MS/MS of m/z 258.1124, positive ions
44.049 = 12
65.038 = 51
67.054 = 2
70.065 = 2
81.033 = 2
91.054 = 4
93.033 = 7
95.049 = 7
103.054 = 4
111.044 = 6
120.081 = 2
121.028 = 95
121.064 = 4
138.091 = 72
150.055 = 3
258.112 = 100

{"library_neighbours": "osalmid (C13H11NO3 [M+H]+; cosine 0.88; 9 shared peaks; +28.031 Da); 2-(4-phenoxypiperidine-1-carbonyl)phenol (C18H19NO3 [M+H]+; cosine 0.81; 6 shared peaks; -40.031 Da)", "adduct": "[M+H]+", "candidate_formulas": "C15H15NO3 (-0.3 ppm), C6H17FN5O3P (-0.7 ppm), C7H17ClFN5O2 (-1.4 ppm), C8H15N7OS (-2.9 ppm), C10H15F4NO2 (+4.8 ppm); 13 CHNOPSFCl formulas within 5 ppm", "formula": "C15H15NO3", "smiles": "O=C(c1ccccc1O)N1CCC(c2ccco2)C1", "instrument": "Orbitrap ID-X, MSn scans merged into one pseudo-MS2", "collision_energy": "NCE 20/30/40/60 merged"}
